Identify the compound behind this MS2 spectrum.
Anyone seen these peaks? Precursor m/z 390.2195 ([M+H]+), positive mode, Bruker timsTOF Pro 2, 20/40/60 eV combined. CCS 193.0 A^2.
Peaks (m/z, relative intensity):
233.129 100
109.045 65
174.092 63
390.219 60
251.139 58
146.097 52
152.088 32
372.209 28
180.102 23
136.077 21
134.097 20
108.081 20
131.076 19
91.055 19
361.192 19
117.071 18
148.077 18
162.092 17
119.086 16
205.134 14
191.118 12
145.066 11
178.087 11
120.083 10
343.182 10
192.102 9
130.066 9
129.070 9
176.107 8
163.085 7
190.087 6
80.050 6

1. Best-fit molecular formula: C21H28FN3O3
2. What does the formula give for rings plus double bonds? 9
3. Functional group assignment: amide; secondary amine; benzene ring; piperidine; aryl fluoride
4. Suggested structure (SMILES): CC(=O)NCC12CC(C(=O)N(C)Cc3cccc(F)c3)(C1)C1(CCNCC1)O2
